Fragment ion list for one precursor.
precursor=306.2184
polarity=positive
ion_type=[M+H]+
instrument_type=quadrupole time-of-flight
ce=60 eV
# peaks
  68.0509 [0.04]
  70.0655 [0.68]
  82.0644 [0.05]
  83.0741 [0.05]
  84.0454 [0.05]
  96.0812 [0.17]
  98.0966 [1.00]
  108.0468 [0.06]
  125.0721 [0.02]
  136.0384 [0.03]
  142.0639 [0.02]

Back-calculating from [M+H]+, 306.2184 - 1.0073 yields a neutral mass of 305.2111 Da.
Against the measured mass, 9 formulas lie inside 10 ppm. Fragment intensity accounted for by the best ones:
C10H27N9S +0.4 ppm, 98%
C14H28FN3O3 -1.1 ppm, 98%
C17H27N3O2 +2.6 ppm, 99%
C12H28ClN7 +5.4 ppm, 97%
C17H27N3O2 or C10H27N9S? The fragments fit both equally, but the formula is C17H27N3O2 (+2.6 ppm, RDBE 6).
Reading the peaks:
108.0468 C6H6NO+, loss of C11H22N2O
98.0966 C6H12N+, loss of C11H16N2O2
96.0812 C6H10N+, loss of C11H18N2O2
83.0741 C5H9N+, loss of C12H19N2O2
82.0644 C5H8N+, loss of C12H20N2O2
70.0655 C4H8N+, loss of C13H20N2O2
68.0509 C4H6N+, loss of C13H22N2O2
For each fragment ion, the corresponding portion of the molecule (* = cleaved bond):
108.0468 *c1cc(C)nc(O)c1
98.0966 *C1CCN(C)CC1
96.0812 *C1CCN(C)CC1
83.0741 *C1CCN(*)CC1
Hence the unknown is C1CN(C)CCC1N(CC(C)C)C(=O)c1cc(C)nc(O)c1, corresponding to C17H27N3O2.
